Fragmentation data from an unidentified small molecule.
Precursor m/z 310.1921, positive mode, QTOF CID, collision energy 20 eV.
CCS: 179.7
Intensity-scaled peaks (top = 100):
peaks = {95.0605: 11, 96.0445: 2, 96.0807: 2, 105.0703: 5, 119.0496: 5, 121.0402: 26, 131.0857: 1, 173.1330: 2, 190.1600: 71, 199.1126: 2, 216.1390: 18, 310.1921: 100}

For [M+H]+ the neutral molecule weighs 310.1921 - 1.0073 = 309.1848.
10 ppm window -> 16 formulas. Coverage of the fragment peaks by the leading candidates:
C11H25ClFN7 +1.4 ppm, 87%
C16H24FN3O2 -1.4 ppm, 98%
C19H23N3O +2.3 ppm, 100%
C12H20FN9 +7.3 ppm, 76%
C16H27N3OS -8.6 ppm, 98%
C19H23N3O (+2.3 ppm, RDBE 10) gives the best fit to the product ions.
How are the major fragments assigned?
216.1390 C14H18NO+, loss of C5H6N2
190.1600 C13H20N+, loss of C6H4N2O
121.0402 C6H5N2O+, loss of C13H19N
105.0703 C8H9+, loss of C11H15N3O
95.0605 C5H7N2+, loss of C14H17NO
The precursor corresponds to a C19H23N3O species with structure C1CCC(c2cccc(C)c2)N(C(=O)Nc2ccncc2)CC1.
